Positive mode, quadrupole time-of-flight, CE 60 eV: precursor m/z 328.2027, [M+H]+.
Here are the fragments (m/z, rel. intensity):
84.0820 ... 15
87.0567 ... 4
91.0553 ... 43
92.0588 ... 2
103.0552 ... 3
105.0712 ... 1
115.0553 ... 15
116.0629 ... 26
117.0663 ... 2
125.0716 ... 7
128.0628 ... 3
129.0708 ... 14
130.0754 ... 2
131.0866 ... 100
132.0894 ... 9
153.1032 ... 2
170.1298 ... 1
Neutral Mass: 327.1947
Precursor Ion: C19H26N3O2+
Fragments: 131.0866 C10H11+; 116.0629 C9H8+; 115.0553 C9H7+; 91.0553 C7H7+; 84.0820 C5H10N+
Diagnostic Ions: 91.0553 = benzyl/tropylium, 84.0820 = tetrahydropyridinium (piperidine type)
Formula: C19H25N3O2
Rdbe: 9
Groups: amide; urea; benzene ring; piperidine
Smiles: O=C(Cc1ccc2c(c1)CCC2)N1CCC(N2CCNC2=O)CC1
